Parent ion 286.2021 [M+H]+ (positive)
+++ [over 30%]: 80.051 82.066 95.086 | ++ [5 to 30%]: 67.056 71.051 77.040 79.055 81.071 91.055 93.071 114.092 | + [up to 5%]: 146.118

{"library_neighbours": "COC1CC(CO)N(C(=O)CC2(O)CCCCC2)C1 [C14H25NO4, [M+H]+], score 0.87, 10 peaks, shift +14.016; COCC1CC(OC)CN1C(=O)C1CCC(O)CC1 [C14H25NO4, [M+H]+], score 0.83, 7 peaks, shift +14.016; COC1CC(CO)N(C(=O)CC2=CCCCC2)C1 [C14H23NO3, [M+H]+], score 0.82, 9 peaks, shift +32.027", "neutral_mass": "285.1940", "formula": "C15H27NO4", "fragments": "114.092 C6H12NO+, 95.086 C7H11+, 93.071 C7H9+, 82.066 C5H8N+, 81.071 C6H9+, 80.051 C5H6N+, 79.055 C6H7+, 71.051 C4H7O+", "smiles": "COCC1CC(OC)CN1C(=O)CC1(O)CCCCC1", "name": "2-(1-hydroxycyclohexyl)-1-[(2S,4R)-4-methoxy-2-(methoxymethyl)pyrrolidin-1-yl]ethan-1-one", "instrument": "Bruker timsTOF Pro 2", "collision_energy": "60 eV", "ccs": "165.6"}
